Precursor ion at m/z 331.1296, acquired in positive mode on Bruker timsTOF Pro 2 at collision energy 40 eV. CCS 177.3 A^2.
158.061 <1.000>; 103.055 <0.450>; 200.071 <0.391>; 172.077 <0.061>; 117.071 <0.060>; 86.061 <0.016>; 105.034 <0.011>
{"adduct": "[M+H]+", "formula": "C17H18N2O5", "smiles": "O=C(O)C1COCCN1C(=O)CCc1ncc(-c2ccccc2)o1", "name": "4-[3-(5-phenyl-1,3-oxazol-2-yl)propanoyl]morpholine-3-carboxylic acid"}
